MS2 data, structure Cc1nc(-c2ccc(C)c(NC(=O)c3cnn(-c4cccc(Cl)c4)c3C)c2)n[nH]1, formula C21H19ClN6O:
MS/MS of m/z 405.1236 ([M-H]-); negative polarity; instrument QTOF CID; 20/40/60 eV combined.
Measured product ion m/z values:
126.012/0.278, 150.012/0.045, 155.061/0.020 = C10H7N2-, 170.073/0.031 = C10H8N3-, 187.099/0.066 = C10H11N4-, 191.038/0.517 = C10H8ClN2-, 213.079/0.658 = C11H9N4O-, 405.125/1.000 = C21H18ClN6O-
CCS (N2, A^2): 208.4
